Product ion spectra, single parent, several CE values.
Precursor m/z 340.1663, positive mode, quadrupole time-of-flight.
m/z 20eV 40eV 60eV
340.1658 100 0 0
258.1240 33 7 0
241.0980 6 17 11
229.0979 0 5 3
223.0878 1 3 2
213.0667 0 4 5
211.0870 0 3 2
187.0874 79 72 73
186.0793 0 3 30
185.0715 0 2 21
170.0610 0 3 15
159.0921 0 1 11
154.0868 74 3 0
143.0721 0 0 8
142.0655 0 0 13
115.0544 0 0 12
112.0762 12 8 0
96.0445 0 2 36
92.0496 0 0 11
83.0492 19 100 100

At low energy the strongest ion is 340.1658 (C19H22N3O3+), but at high energy 83.0492 (C5H7O+) outgrows it.
Ion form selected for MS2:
[M+H]+
Which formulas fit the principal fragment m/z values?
258.1240 C14H16N3O2+; 241.0980 C14H13N2O2+; 187.0874 C11H11N2O+; 186.0793 C11H10N2O+; 185.0715 C11H9N2O+; 170.0610 C11H8NO+; 159.0921 C10H11N2+; 154.0868 C8H12NO2+
Give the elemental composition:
C19H21N3O3
Annotation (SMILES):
CC1CC1C(=O)NCCC(=O)Nc1cccc(Oc2ccncc2)c1
